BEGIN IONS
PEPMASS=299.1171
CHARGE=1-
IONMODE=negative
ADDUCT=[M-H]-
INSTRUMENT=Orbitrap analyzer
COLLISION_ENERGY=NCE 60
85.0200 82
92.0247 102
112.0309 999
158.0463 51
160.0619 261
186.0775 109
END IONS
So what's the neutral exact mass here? 300.1247. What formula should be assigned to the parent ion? C13H12FN8-. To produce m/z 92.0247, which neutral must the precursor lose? C9H10FN5. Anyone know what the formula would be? C13H13FN8. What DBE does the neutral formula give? 11. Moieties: piperazine; imidazole; pyrimidine; aryl fluoride. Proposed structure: n1c[nH]c2c(N3CCN(c4ncc(F)cn4)CC3)ncnc12.
